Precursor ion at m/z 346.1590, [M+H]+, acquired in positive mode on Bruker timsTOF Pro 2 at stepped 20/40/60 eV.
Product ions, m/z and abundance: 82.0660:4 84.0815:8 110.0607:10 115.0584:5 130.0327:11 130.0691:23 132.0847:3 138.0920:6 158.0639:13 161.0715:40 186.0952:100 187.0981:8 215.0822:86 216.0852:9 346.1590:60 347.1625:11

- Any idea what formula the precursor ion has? C18H24N3O2S+
- Peak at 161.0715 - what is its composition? C9H9N2O+
- Loss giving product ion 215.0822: C6H13NS
- Formula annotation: C18H23N3O2S
- Detected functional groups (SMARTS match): amide, thioether, benzene ring, piperidine, pyrimidine
- Deduced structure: c1cc(C)c2ncn(CCC(=O)N3CCC(SC)CC3)c(=O)c2c1
